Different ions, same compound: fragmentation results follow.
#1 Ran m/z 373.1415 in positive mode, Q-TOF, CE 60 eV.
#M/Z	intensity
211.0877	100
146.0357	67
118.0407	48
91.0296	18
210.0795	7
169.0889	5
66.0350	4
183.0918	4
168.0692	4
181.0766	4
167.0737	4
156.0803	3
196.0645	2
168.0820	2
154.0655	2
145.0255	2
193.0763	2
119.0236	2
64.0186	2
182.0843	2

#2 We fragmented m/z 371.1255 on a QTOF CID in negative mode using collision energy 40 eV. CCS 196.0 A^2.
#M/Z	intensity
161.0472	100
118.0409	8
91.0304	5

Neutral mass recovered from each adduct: 372.1342 from 373.1415 as [M+H]+, 372.1328 from 371.1255 as [M-H]-.
- From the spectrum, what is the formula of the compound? C20H16N6O2
- Note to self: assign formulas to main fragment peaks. from the [M+H]+ precursor, 211.0877 C13H11N2O+; 183.0918 C12H11N2+; 169.0889 C12H11N+; 146.0357 C7H4N3O+; 118.0407 C6H4N3+
- What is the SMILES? Cc1ccc(-c2ccncc2)cc1NC(=O)c1ccnc2c(C(N)=O)cnn12
- Name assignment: N7-[2-methyl-5-(pyridin-4-yl)phenyl]pyrazolo[1,5-a]pyrimidine-3,7-dicarboxamide
